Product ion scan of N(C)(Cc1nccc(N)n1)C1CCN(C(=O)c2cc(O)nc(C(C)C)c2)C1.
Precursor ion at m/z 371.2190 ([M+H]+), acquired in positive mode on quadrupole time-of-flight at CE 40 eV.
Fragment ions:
m/z | Height | Ion
93.0699 | 63 | 
96.0559 | 235 | C4H6N3+
123.0667 | 93 | C5H7N4+
136.0762 | 261 | C8H10NO+
138.0905 | 153 | C8H12NO+
139.0986 | 413 | C6H11N4+
164.0712 | 1000 | C9H10NO2+
205.0981 | 45 | C11H13N2O2+
205.1339 | 62 | C12H17N2O+
233.1291 | 627 | C13H17N2O2+
356.1962 | 43 | C18H24N6O2+
371.2188 | 109 | C19H27N6O2+
